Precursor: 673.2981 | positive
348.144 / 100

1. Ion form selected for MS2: [2M+Na]+
2. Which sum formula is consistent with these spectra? C17H19N5O2
3. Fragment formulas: 348.144 C17H19N5NaO2+
4. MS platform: Bruker timsTOF Pro 2
5. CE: stepped 20/40/60 eV
6. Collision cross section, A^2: 247.2
